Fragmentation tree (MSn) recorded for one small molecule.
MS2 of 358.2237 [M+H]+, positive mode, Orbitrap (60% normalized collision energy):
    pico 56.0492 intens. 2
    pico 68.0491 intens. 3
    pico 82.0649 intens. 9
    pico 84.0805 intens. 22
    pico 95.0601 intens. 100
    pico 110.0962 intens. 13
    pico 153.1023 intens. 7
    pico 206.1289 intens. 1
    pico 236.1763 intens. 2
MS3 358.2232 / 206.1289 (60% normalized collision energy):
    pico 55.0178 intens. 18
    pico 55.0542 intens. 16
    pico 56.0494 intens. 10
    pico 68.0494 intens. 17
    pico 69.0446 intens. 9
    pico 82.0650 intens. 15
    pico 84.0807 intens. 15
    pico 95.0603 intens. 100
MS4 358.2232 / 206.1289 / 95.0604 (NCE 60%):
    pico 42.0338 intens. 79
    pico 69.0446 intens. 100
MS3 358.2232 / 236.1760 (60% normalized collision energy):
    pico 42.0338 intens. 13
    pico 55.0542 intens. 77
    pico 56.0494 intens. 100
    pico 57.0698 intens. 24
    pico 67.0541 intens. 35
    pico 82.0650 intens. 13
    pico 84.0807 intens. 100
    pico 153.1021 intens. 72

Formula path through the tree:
C19H28N5O2+, minus C8H12N2O gives C11H16N3O+, minus C6H9NO gives C5H7N2+
C19H28N5O2+, minus C6H6N2O gives C13H22N3O+
Formula	C19H27N5O2
Smiles	CC(C(=O)N1CCC(COc2ccc(C(C)(C)C)nn2)C1)n1cccn1
